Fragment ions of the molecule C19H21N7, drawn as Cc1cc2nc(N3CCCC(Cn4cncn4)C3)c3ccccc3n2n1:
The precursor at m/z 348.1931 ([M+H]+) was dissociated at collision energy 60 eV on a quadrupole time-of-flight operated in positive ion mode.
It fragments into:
+++ (30-100%):
141.0453 143.0609 156.0686 182.0738 183.0808 184.0872 196.0845 198.0995 209.0840 210.0901 211.0977 223.0988 225.1137
++ (5-30%):
116.0505 142.0528 155.0614 157.0762 170.0720
Ion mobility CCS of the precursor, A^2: 181.9
